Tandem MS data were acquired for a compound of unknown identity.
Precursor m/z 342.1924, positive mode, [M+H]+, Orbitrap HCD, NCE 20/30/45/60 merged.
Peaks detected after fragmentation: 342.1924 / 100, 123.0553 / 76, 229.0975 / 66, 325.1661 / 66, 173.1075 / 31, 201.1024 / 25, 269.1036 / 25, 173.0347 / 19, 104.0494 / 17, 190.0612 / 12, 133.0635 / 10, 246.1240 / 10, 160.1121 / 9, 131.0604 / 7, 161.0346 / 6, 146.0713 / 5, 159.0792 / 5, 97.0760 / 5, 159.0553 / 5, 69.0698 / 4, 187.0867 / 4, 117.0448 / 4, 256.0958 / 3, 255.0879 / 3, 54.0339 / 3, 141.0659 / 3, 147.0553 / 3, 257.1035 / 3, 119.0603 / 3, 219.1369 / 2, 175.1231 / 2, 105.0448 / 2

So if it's [M+H]+, the molecule itself is 342.1924 - 1.0073 = 341.1851 Da.
Mass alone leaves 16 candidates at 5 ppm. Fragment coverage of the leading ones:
C18H23N5O2 -0.2 ppm, 100%
C9H25FN9O2P -0.5 ppm, 63%
C10H25ClFN9O -1.0 ppm, 70%
The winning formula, C18H23N5O2, shows a -0.2 ppm deviation and RDBE 10.
Identify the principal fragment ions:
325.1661 C18H21N4O2+, loss of ammonia (H3N)
269.1036 C14H13N4O2+, loss of C4H11N
229.0975 C13H13N2O2+, loss of C5H11N3
201.1024 C12H13N2O+, loss of C6H11N3O
190.0612 C9H8N3O2+, loss of C9H16N2
173.1075 C11H13N2+, loss of C7H11N3O2
173.0347 C9H5N2O2+, loss of C9H19N3
123.0553 C6H7N2O+, loss of C12H17N3O
104.0494 C7H6N+, loss of C11H18N4O2
Matched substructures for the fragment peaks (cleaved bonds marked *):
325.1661 *C(=O)c1ccc(NC(=O)c2cc(C)nn2C)cc1N1CCCCC1
229.0975 *C(=O)Nc1ccc(C(*)=O)c(N2CCCCC2)c1
201.1024 *c1ccc(C(N)=O)c(N2CCCCC2)c1
173.1075 *Nc1ccc(*)c(N2CCCCC2)c1
Taken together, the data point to Cc1cc(C(=O)Nc2ccc(C(N)=O)c(N3CCCCC3)c2)n(C)n1 (C18H23N5O2).
